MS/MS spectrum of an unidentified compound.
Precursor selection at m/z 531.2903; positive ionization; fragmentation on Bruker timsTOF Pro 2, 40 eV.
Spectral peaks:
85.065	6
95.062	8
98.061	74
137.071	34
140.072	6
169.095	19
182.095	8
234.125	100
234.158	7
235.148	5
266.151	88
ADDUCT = [2M+H]+
FORMULA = C13H19N3O3
SMILES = COC1(c2noc(CC3CCCC(=O)N3)n2)CCC1
